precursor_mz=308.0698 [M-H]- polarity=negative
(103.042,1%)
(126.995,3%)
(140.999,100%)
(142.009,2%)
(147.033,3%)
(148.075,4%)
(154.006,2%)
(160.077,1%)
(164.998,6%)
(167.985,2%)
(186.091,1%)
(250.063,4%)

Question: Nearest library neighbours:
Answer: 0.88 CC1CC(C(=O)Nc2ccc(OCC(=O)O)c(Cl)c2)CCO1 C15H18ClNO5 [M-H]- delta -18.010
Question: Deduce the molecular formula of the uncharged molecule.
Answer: C15H16ClNO4
Question: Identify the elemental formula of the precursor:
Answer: C15H15ClNO4-
Question: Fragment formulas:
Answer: 250.063 C13H13ClNO2-
Question: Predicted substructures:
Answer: carboxylic acid, amide, benzene ring, aryl chloride
Question: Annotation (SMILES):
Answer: c1c(NC(=O)CC2C=CCC2)ccc(OCC(=O)O)c1Cl
Question: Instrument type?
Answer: Bruker timsTOF Pro 2
Question: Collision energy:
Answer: 60 eV
Question: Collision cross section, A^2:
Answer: 179.2
